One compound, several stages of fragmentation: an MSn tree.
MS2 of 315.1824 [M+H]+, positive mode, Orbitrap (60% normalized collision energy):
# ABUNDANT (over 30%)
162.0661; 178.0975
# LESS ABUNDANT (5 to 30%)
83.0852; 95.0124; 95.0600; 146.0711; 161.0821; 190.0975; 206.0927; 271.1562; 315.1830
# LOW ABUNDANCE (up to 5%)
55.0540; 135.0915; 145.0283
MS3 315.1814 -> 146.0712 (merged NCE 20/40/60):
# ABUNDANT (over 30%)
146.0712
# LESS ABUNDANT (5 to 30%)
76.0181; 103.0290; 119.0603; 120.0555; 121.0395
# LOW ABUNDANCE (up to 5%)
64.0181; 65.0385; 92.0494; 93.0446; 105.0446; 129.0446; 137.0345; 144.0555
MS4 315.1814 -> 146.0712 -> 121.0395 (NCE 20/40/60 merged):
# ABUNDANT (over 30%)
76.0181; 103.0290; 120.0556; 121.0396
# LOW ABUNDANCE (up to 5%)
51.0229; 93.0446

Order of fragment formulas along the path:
C17H23N4O2+ -(C9H15NO2)-> C8H8N3+
Top-ranked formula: C17H22N4O2
2D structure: c1cc(-c2noc(C3CCCCC3)n2)cc(N2CCOCC2)n1
So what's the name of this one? 4-[4-(5-CYCLOHEXYL-1,2,4-OXADIAZOL-3-YL)PYRIDIN-2-YL]MORPHOLINE
